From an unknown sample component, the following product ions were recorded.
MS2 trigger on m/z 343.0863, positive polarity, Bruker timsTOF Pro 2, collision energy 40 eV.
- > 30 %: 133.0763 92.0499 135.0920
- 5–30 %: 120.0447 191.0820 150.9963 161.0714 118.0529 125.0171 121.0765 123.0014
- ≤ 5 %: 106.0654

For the [M+H]+ case the neutral comes to 343.0863 - 1.0073 = 342.0790 Da.
Mass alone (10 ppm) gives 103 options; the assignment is C16H14N4O3S, error +1.1 ppm, RDBE 12.
Explained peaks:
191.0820 C10H11N2O2+, loss of C6H4N2OS
161.0714 C9H9N2O+, loss of C7H6N2O2S
150.9963 C6H3N2OS+, loss of C10H12N2O2
135.0920 C8H11N2+, loss of C8H4N2O3S
133.0763 C8H9N2+, loss of C8H6N2O3S
125.0171 C5H5N2S+, loss of C11H10N2O3
120.0447 C7H6NO+, loss of C9H9N3O2S
118.0529 C7H6N2+, loss of C9H9N2O3S
92.0499 C6H6N+, loss of C10H9N3O3S
Matched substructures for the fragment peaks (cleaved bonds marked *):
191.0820 *C1OCC(=O)N(C)C1c1cccnc1
161.0714 *CC(=O)N(C)C(*)c1cccnc1
150.9963 *c1nc(-c2ccsc2)no1
118.0529 *C(c1cccnc1)N(*)C
This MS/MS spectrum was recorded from CN1C(=O)COC(c2nc(-c3ccsc3)no2)C1c1cccnc1, which has the formula C16H14N4O3S.
